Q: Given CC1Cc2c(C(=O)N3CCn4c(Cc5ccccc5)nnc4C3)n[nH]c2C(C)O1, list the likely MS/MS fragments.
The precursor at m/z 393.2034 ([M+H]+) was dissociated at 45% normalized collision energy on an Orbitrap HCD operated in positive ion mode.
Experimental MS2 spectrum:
44.050 5
135.055 18
153.066 9
172.087 4
179.082 7
190.098 8
197.092 75
215.129 100
393.203 2
